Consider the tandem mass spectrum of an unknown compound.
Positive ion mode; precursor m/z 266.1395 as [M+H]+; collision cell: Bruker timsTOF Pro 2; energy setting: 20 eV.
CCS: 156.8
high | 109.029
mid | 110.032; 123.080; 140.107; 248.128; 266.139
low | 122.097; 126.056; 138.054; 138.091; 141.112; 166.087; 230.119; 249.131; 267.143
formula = C14H19NO4
smiles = Cc1ccoc1C(=O)N1CCCCC1CCC(=O)O
name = 3-[1-(3-methylfuran-2-carbonyl)piperidin-2-yl]propanoic acid
